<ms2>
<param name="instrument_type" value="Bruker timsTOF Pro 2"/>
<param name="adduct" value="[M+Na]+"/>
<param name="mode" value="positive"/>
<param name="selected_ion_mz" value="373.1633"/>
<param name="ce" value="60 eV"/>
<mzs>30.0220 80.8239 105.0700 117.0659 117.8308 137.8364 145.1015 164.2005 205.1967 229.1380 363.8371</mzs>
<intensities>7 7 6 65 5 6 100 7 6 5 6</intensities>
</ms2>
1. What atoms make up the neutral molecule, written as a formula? C20H22N4O2
2. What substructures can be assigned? amide; benzene ring; pyrazole
3. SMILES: Cc1oc(-c2cnn(C)c2)nc1C(=O)NC1(C)CCCc2ccccc21
